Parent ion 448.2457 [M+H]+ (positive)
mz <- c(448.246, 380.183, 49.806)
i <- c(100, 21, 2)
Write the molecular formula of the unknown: C24H29N7O2. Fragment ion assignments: 380.183 C19H22N7O2+. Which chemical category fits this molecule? Organoheterocyclic compounds > Diazinanes > Piperazines. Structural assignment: CC(=O)c1c(C)c2cnc(Nc3ccc(N4CCNCC4)cn3)nc2n(C2CCCC2)c1=O. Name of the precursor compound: Palbociclib. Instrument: Orbitrap ID-X. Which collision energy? NCE 20.
